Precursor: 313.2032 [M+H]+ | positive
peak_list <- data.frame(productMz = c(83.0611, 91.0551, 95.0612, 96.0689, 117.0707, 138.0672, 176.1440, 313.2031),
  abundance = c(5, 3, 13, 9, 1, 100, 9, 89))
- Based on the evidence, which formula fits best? C18H24N4O
- Top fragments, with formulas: 176.1440 C12H18N+; 138.0672 C6H8N3O+; 95.0612 C5H7N2+
- Do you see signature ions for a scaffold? 91.0551 = benzyl/tropylium
- Can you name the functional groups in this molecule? urea, benzene ring, pyrrolidine, imidazole
- Known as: 2-benzyl-2-methyl-N-[(1-methyl-1H-imidazol-5-yl)methyl]pyrrolidine-1-carboxamide
- Report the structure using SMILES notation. Cn1cncc1CNC(=O)N1CCCC1(C)Cc1ccccc1
- MS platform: Bruker timsTOF Pro 2
- CE: stepped 20/40/60 eV
- Collision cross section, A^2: 176.6
